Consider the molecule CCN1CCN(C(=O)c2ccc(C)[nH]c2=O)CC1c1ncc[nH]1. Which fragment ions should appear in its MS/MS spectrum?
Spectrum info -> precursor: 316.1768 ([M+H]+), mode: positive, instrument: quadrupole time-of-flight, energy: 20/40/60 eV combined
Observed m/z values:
strong (>30%): 112.1001 136.0400 248.1405
medium (5-30%): 97.0766 108.0450 111.0924 113.1076 316.1774
weak (<5%): 80.0505 83.0615 84.0690 99.0925 230.1298
